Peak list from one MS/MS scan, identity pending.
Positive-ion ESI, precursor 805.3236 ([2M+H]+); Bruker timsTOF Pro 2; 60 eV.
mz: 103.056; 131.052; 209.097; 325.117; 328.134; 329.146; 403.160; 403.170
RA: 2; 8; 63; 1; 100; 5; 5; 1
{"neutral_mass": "402.1580", "precursor_ion": "C48H45N4O8+", "fragments": "328.134 C22H18NO2+; 209.097 C15H13O+", "formula": "C24H22N2O4", "groups": "carboxylic acid; amide; benzene ring", "smiles": "O=C(O)CNC(=O)c1ccc(NC(=O)c2ccccc2CCc2ccccc2)cc1", "name": "2-({4-[2-(2-phenylethyl)benzamido]phenyl}formamido)acetic acid"}
